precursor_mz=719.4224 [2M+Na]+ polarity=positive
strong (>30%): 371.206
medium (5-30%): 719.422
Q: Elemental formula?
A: C18H28N4O3
Q: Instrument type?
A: Bruker timsTOF Pro 2
Q: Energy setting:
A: 20 eV
Q: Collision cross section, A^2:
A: 260.7
